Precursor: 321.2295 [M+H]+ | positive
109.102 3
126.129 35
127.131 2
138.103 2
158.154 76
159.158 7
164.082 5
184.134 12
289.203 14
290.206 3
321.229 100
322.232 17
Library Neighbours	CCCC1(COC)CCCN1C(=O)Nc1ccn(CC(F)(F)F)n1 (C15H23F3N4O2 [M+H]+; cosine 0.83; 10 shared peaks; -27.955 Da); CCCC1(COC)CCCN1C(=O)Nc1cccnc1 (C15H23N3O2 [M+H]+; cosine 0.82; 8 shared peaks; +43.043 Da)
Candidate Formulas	C10H28N10S (+1.0 ppm), C17H28N4O2 (+3.1 ppm), C14H32N4O2S (-7.4 ppm), C22H28N2 (-9.4 ppm); 12 CHNOPSFCl formulas within 10 ppm
Formula	C17H28N4O2
Smiles	CCCC1(COC)CCCN1C(=O)NC1CCc2[nH]ncc2C1
Instrument	Bruker timsTOF Pro 2
Collision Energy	20 eV
